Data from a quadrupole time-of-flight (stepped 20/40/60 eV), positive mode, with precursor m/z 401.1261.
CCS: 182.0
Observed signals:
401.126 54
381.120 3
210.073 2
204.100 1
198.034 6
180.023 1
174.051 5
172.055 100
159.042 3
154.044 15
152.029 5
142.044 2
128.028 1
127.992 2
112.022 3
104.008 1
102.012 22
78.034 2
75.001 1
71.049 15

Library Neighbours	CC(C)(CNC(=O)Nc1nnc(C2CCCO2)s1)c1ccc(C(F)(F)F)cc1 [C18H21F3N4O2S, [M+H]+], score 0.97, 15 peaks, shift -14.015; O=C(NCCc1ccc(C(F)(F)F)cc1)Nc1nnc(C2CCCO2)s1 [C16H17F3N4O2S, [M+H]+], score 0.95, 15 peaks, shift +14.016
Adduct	[M+H]+
Formula	C17H19F3N4O2S
Smiles	CC(CNC(=O)Nc1nnc(C2CCCO2)s1)c1ccc(C(F)(F)F)cc1
